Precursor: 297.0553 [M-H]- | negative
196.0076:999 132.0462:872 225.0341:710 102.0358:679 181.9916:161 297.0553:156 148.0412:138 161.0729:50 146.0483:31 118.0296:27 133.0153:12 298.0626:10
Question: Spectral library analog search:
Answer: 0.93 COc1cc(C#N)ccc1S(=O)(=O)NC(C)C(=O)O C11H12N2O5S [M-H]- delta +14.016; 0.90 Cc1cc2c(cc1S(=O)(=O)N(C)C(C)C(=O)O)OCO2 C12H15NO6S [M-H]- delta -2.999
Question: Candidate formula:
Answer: C12H14N2O5S
Question: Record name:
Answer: 2-(N-methyl-4-cyano-2-methoxybenzenesulfonamido)propanoic acid
Question: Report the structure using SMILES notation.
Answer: COc1cc(C#N)ccc1S(=O)(=O)N(C)C(C)C(=O)O
Question: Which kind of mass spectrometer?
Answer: Bruker timsTOF Pro 2
Question: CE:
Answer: 20 eV
Question: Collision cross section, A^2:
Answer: 161.5
